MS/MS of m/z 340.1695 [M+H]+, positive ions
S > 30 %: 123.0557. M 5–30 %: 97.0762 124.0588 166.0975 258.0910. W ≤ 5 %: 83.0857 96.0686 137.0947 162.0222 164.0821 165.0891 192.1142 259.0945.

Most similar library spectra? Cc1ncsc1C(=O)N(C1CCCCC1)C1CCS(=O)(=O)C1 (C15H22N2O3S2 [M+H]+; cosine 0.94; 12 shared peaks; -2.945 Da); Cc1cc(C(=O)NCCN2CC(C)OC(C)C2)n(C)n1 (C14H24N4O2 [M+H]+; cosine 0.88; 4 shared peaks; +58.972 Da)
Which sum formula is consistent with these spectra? C16H25N3O3S
Candidate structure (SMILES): Cc1cc(C(=O)N(C2CCCCC2)C2CCS(=O)(=O)C2)n(C)n1
MS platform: Bruker timsTOF Pro 2
Energy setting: 40 eV
Collision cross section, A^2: 184.8
